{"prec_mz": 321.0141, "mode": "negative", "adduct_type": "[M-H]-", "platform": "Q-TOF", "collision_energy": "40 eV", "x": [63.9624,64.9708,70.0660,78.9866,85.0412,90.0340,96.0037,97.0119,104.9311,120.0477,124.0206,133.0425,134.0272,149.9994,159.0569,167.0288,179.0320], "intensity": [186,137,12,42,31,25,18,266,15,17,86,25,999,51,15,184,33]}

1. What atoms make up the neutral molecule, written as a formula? C11H15ClN2O3S2
2. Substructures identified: urea, thiophene, aryl chloride
3. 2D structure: O=C(NCCc1ccc(Cl)s1)N1CCS(=O)(=O)CC1
4. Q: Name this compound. N-[2-(5-chlorothiophen-2-yl)ethyl]-1,1-dioxo-1lambda6-thiomorpholine-4-carboxamide
